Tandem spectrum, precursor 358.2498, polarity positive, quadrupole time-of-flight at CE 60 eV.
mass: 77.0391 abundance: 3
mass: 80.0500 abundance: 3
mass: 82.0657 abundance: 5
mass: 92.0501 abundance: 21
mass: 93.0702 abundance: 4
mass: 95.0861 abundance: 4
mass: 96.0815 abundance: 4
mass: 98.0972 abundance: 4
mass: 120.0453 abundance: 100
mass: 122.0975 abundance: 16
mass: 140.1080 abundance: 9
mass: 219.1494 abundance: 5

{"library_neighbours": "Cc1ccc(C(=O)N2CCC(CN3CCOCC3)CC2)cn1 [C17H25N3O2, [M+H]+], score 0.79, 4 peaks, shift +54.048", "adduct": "[M+H]+", "formula": "C21H31N3O2", "fragments": "219.1494 C13H19N2O+; 140.1080 C8H14NO+; 122.0975 C8H12N+; 120.0453 C7H6NO+; 92.0501 C6H6N+", "diagnostic_ions": "77.0391 = phenyl", "smiles": "O=C(CCC1CCNCC1)Nc1ccc(C(=O)N2CCCCCC2)cc1"}
